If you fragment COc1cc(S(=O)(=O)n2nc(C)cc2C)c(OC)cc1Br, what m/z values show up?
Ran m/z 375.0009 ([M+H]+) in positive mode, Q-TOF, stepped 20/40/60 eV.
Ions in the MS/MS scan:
- strong [over 30%]: 214.971 [C8H8BrO2+] 108.058 [C7H8O+] 278.933 [C8H8BrO4S+] 154.950 [C6H4Br+] 375.002 [C13H16BrN2O4S+] 169.937 [C6H3BrO+] 186.976 [C7H8BrO+] 230.966 136.053 [C8H8O2+] 78.047
- medium [5 to 30%]: 184.960 [C7H6BrO+] 202.971 [C7H8BrO2+] 124.052 77.038 [C6H5+] 212.967 171.952 [C6H5BrO+] 76.031 121.029
CCS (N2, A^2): 171.8
